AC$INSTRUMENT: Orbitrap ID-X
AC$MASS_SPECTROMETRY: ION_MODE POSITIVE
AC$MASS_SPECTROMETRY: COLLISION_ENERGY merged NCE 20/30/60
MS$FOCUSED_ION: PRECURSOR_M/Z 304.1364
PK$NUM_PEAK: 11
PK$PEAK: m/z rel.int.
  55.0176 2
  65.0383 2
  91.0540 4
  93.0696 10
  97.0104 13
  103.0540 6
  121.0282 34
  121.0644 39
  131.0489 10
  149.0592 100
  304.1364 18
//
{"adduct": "[M+H]+", "formula": "C17H21NO2S", "smiles": "CCOc1ccccc1C(=O)NCC(C)(C)c1ccsc1"}
